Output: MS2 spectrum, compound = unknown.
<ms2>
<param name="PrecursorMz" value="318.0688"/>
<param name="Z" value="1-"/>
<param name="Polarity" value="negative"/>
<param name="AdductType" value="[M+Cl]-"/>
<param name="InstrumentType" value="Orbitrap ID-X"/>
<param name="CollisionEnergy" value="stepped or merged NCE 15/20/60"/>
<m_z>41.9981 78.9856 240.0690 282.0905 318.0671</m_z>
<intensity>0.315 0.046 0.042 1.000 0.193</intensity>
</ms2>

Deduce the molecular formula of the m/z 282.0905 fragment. C12H16N3O3S-
Fingerprint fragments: 41.9981 = cyanate
Give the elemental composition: C12H17N3O3S
Unsaturation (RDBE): 6
Class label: Monoterpenoids
Structure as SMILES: CC(C)c1ccc(C(=O)N=C(N)N)cc1S(C)(=O)=O
